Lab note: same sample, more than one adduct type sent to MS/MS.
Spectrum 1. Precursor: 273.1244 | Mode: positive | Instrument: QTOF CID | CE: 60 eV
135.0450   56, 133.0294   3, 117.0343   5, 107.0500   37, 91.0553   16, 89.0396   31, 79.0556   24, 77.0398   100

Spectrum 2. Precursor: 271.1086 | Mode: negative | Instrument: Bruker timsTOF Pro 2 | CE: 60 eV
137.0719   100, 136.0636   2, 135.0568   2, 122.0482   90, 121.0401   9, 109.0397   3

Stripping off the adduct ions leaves 272.1171 from 273.1244 as [M+H]+, 272.1159 from 271.1086 as [M-H]-.
Q: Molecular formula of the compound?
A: C15H16N2O3
Q: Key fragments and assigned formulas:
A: from the [M+H]+ precursor, 135.0450 C8H7O2+, 107.0500 C7H7O+, 89.0396 C7H5+, 79.0556 C6H7+, 77.0398 C6H5+
Q: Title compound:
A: 3-[(4-ethyl-5-methyl-6-oxo-1,6-dihydropyrimidin-1-yl)methyl]benzoic acid
Q: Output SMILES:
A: C(C)c1ncn(Cc2cccc(C(=O)O)c2)c(=O)c1C
